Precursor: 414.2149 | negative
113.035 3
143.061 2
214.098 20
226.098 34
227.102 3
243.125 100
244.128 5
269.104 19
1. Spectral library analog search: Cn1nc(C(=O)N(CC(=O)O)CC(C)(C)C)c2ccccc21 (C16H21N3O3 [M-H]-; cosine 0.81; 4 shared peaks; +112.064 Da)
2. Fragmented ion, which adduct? [M+HCOO]-
3. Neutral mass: 369.2165
4. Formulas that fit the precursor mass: C20H27N5O2 (+0.6 ppm), C14H33Cl2N7 (-2.0 ppm), C18H32N3O3P (-3.9 ppm), C19H32ClN3O2 (-4.4 ppm); 33 CHNOPSFCl formulas within 10 ppm
5. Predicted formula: C20H27N5O2
6. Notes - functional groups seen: amide; urea; benzene ring; pyrazole
7. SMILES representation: O=C(CCNC(=O)NC1CCCCC1)NCc1ccc(-c2ccn[nH]2)cc1
8. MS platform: Bruker timsTOF Pro 2
9. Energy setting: 40 eV
10. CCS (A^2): 193.1
